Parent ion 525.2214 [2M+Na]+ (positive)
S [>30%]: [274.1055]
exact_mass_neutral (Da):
251.1158
Assigned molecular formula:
C13H17NO4
Which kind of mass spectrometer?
Bruker timsTOF Pro 2
Which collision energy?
stepped 20/40/60 eV
CCS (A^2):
268.2
